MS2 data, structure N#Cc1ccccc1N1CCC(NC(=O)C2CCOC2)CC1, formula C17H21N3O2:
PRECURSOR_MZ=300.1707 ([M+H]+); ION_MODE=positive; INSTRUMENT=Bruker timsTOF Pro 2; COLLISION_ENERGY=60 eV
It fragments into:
77.0389 / 0.22 "C6H5+" | 102.0345 / 0.34 "C7H4N+" | 104.0501 / 0.55 "C7H6N+" | 106.0655 / 0.18 "C7H8N+" | 116.0507 / 0.14 "C8H6N+" | 117.0578 / 0.26 "C8H7N+" | 129.0455 / 0.89 "C8H5N2+" | 130.0655 / 0.26 "C9H8N+" | 131.0613 / 1.00 "C8H7N2+" | 143.0674 / 0.43 | 156.0807 / 0.16 "C11H10N+" | 157.0766 / 0.24 "C10H9N2+" | 167.0738 / 0.89 "C12H9N+" | 168.0803 / 0.78 "C12H10N+" | 169.0784 / 0.56 "C11H9N2+" | 183.0917 / 0.13 "C12H11N2+" | 185.1077 / 0.15 "C12H13N2+"
